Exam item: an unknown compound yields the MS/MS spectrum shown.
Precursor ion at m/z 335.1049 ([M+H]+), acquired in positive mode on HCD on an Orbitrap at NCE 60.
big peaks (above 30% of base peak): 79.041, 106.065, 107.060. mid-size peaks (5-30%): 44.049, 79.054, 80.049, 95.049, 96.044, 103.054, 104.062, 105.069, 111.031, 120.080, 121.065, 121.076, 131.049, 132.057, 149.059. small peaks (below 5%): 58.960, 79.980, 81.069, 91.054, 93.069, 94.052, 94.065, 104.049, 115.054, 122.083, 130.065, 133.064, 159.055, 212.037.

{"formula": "C16H18N2O4S", "smiles": "CCc1ccc(S(=O)(=O)NC(C)c2cccnc2)cc1C(=O)O"}
